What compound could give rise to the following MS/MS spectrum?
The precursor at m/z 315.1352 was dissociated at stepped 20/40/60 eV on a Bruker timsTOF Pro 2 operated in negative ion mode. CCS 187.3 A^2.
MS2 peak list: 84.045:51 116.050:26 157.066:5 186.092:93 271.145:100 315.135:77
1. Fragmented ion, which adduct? [M-H]-
2. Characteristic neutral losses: CO2 (carbon dioxide) to 271.145
3. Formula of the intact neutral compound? C17H20N2O4
4. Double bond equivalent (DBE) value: 9
5. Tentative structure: O=C1CCCN1Cc1ccccc1CNC(=O)C1(C(=O)O)CC1
